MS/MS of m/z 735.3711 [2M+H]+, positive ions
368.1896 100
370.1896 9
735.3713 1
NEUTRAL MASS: 367.1817
FORMULA: C19H29NO4S
PRECURSOR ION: C38H59N2O8S2+
RDBE: 6
INSTRUMENT: Bruker timsTOF Pro 2
COLLISION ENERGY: 20 eV
CCS: 279.0
